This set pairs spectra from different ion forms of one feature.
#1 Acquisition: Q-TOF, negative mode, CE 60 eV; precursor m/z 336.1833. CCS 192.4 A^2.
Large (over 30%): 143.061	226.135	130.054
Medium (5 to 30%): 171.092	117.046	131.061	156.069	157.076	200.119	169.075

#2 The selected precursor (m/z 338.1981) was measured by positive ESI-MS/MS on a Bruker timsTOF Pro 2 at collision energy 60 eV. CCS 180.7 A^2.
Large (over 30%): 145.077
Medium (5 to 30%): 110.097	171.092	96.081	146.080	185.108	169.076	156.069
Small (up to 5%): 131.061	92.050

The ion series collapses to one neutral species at 337.1906 from 336.1833 as [M-H]-, 337.1908 from 338.1981 as [M+H]+.
Provide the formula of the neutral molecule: C19H23N5O. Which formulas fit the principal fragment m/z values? from the [M+H]+ precursor, 185.108 C12H13N2+, 171.092 C11H11N2+, 145.077 C9H9N2+, 110.097 C7H12N+, 96.081 C6H10N+. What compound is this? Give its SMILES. CC(c1nc(C2CC2)no1)N1CCCC(c2nc3ccccc3[nH]2)C1.
